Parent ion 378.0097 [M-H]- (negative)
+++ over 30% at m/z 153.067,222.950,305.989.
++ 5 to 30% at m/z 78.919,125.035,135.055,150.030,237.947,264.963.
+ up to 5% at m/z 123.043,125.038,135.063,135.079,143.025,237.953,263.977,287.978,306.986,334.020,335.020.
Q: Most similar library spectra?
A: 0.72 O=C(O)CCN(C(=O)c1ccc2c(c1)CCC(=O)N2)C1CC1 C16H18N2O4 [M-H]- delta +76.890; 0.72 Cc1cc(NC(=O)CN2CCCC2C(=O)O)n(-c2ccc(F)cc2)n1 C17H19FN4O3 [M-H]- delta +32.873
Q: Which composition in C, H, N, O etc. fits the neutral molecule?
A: C15H14BrN3O4
Q: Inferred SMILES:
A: O=C(O)C1(C(=O)NCc2noc(-c3cccc(Br)c3)n2)CCC1
Q: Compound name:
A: 1-({[5-(3-bromophenyl)-1,2,4-oxadiazol-3-yl]methyl}carbamoyl)cyclobutane-1-carboxylic acid
Q: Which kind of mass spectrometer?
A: Bruker timsTOF Pro 2
Q: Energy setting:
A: 20/40/60 eV combined
Q: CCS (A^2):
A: 186.7
